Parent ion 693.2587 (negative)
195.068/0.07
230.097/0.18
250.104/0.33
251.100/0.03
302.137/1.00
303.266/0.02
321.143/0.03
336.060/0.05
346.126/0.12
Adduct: [2M-H]-
Formula: C16H20F3NO4
Smiles: COc1cccc(C(C(=O)O)N2CCC(OC)(C(F)(F)F)CC2)c1
Instrument: Bruker timsTOF Pro 2
Collision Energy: 40 eV
Ccs: 268.8
